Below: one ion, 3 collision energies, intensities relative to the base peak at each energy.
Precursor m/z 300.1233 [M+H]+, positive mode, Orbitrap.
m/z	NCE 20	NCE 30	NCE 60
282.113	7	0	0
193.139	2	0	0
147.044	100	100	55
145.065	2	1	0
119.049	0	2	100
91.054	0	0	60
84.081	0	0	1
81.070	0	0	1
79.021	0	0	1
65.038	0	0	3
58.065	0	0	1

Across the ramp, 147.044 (C9H7O2+) is the base peak at the low end and 119.049 (C8H7O+) at the high end.
Q: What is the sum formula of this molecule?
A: C17H17NO4
Q: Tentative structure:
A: O=C(C=Cc1ccc(O)cc1)NCC(O)c1ccc(O)cc1
Q: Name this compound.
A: N-trans-p-Coumaroyloctopamine
Q: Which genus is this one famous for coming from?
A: Solanum
